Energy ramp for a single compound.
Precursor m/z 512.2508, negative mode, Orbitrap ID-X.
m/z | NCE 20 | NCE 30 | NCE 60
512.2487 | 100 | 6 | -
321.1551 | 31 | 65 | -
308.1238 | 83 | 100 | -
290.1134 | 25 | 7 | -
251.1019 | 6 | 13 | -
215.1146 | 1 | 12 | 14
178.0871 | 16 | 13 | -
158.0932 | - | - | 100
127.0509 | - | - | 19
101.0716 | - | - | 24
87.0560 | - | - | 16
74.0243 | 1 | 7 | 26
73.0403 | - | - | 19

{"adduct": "[M-H]-", "fragments": "321.1551 C15H21N4O4-; 290.1134 C14H16N3O4-; 215.1146 C8H15N4O3-; 178.0871 C10H12NO2-; 158.0932 C6H12N3O2-; 127.0509 C5H7N2O2-; 101.0716 C4H9N2O-; 87.0560 C3H7N2O-", "formula": "C26H35N5O6", "class": "Carboxylic acids and derivatives / Amino acids, peptides, and analogues", "name": "DAMGO", "smiles": "CC(NC(=O)C(N)Cc1ccc(O)cc1)C(=O)NCC(=O)N(C)C(Cc1ccccc1)C(=O)NCCO"}
